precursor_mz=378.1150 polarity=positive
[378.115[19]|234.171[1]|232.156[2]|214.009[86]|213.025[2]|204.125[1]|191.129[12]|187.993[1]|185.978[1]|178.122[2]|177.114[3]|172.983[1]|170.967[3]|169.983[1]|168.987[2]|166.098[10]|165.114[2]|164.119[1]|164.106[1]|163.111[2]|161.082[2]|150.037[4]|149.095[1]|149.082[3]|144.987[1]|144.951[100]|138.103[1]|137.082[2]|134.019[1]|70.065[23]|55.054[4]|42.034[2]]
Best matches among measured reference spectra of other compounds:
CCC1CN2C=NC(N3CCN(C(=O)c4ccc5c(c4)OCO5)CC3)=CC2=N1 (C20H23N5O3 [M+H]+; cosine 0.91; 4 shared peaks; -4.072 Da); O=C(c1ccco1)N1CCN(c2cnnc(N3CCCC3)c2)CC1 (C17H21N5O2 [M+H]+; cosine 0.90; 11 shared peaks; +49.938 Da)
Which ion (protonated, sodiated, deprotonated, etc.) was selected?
[M+H]+
So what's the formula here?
C17H20ClN5OS
What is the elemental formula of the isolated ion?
C17H21ClN5OS+
2D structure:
CCC1CN2C=NC(N3CCN(C(=O)c4ccc(Cl)s4)CC3)=CC2=N1
What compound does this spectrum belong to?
1-(5-CHLOROTHIOPHENE-2-CARBONYL)-4-{2-ETHYL-2H,3H-IMIDAZO[1,2-C]PYRIMIDIN-7-YL}PIPERAZINE
Instrument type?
Orbitrap ID-X
Which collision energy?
NCE 60
